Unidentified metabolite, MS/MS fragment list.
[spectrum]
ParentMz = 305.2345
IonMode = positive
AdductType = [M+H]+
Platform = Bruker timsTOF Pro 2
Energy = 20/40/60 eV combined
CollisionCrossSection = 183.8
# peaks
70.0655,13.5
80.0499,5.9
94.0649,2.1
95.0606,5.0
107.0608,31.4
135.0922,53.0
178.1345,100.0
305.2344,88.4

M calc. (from [M+H]+): 305.2345 - 1.0073 = 304.2272 Da
Entry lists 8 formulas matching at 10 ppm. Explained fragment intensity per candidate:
C14H29FN4O2 -0.8 ppm, 6%
C15H33N2O2P -2.4 ppm, 54%
C17H28N4O +3.0 ppm, 100%
C16H33ClN2O -3.0 ppm, 54%
C10H25FN10 +8.1 ppm, 13%
The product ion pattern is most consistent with C17H28N4O (mass error +3.0 ppm, RDBE 6).
Key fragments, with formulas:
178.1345 C10H16N3+, loss of C7H13NO
135.0922 C8H11N2+, loss of C9H18N2O
107.0608 C6H7N2+, loss of C11H22N2O
80.0499 C5H6N+, loss of C12H23N3O
70.0655 C4H8N+, loss of C13H21N3O
Bond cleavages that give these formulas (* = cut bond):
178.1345 *CN1CCC(c2c[nH]nc2C)CC1
The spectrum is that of 2-[4-(3-methyl-1H-pyrazol-4-yl)piperidin-1-yl]-1-(2-methylpiperidin-1-yl)ethan-1-one, C17H28N4O, SMILES Cc1n[nH]cc1C1CCN(CC(=O)N2CCCCC2C)CC1.
